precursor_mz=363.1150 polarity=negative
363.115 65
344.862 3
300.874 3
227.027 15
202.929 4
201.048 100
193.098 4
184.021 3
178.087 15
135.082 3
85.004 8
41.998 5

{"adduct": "[M-H]-", "neutral_mass": "364.1235", "formula": "C18H18F2N2O4", "diagnostic_ions": "41.998 = cyanate", "class": "Benzenoids > Benzene and substituted derivatives > Phenylacetamides", "smiles": "CCc1c(C(=O)NNC(=O)C(O)c2cc(F)cc(F)c2)ccc(O)c1C", "instrument": "Orbitrap ID-X", "collision_energy": "20% (normalized)"}
